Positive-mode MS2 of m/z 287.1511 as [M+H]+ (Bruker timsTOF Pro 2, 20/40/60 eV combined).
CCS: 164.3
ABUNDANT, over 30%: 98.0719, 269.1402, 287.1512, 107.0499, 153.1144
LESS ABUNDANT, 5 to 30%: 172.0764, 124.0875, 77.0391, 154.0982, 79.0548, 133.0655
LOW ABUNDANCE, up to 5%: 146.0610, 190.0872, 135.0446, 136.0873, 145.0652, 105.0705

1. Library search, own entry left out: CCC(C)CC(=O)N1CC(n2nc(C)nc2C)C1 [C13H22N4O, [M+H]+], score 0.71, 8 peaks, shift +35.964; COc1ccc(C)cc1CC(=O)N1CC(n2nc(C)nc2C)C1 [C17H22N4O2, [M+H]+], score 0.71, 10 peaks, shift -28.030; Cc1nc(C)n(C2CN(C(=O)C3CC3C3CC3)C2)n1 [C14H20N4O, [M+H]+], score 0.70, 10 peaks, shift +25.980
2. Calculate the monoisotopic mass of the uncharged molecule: 286.1430
3. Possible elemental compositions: C8H18N10S (+0.6 ppm), C12H19FN4O3 (-1.0 ppm), C15H18N4O2 (+3.0 ppm), C11H24ClFN2O3 (-7.4 ppm), C12H24F2O3S (+8.4 ppm); 23 CHNOPSFCl formulas within 10 ppm
4. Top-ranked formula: C15H18N4O2
5. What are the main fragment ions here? 269.1402 C15H17N4O+; 172.0764 C11H10NO+; 153.1144 C7H13N4+; 107.0499 C7H7O+; 98.0719 C4H8N3+
6. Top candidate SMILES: Cc1nc(C)n(C2CN(C(=O)Cc3ccccc3O)C2)n1
7. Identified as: 1-[3-(3,5-dimethyl-1H-1,2,4-triazol-1-yl)azetidin-1-yl]-2-(2-hydroxyphenyl)ethan-1-one
